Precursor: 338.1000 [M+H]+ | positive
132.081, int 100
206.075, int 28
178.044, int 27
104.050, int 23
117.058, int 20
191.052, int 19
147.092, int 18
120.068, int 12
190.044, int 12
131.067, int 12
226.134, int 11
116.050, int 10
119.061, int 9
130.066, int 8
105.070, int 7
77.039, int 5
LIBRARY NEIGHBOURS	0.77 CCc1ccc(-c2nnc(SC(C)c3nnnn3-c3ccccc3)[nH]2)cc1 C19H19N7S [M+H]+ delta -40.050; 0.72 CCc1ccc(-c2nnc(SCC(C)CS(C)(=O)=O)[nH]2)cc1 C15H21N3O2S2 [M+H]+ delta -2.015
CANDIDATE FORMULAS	C13H13F2N7S (+1.8 ppm), C15H19N3O2S2 (+2.5 ppm), C8H19F3N5O2PS (-6.5 ppm), C19H15NO5 (-6.8 ppm); 82 CHNOPSFCl formulas within 10 ppm
FORMULA	C15H19N3O2S2
PRECURSOR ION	C15H20N3O2S2+
FRAGMENTS	206.075 C10H12N3S+; 190.044 C9H8N3S+; 178.044 C8H8N3S+
SMILES	CCc1ccc(-c2nnc(SCC3(C)CS(=O)(=O)C3)[nH]2)cc1
INSTRUMENT	Bruker timsTOF Pro 2
COLLISION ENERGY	60 eV
CCS	179.6
